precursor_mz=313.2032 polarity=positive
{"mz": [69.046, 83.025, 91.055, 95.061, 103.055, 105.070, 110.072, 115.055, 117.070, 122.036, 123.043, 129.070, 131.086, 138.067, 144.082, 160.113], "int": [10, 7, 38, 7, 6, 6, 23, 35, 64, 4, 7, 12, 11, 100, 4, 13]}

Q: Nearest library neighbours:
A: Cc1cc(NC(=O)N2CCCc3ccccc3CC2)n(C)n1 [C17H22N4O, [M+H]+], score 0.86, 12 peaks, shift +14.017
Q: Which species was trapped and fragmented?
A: [M+H]+
Q: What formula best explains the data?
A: C18H24N4O
Q: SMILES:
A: Cc1cc(NC(=O)N2CCC(c3ccccc3)C2(C)C)n(C)n1
Q: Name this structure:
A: N-(1,3-dimethyl-1H-pyrazol-5-yl)-2,2-dimethyl-3-phenylpyrrolidine-1-carboxamide
Q: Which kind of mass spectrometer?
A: Bruker timsTOF Pro 2
Q: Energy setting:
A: 60 eV
Q: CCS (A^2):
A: 182.1
